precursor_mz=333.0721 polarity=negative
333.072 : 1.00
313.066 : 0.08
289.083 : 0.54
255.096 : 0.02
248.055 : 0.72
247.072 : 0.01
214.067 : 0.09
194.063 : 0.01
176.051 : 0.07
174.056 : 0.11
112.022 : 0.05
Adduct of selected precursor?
[M-H]-
Molecule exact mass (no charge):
334.0787
Formula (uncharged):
C16H15FN2O3S
Annotate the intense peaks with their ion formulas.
313.066 C16H13N2O3S-, 289.083 C15H14FN2OS-, 174.056 C10H8NO2-
Losses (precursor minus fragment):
FH (hydrogen fluoride) to 313.066, CO2 (carbon dioxide) to 289.083
Substructure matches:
carboxylic acid, amide, benzene ring, thiazole, aryl fluoride
Give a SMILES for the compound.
Cc1nc(CC(=O)N2CCc3c(F)ccc(C(=O)O)c3C2)cs1
Instrument:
Bruker timsTOF Pro 2
Energy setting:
20 eV
CCS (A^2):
174.0
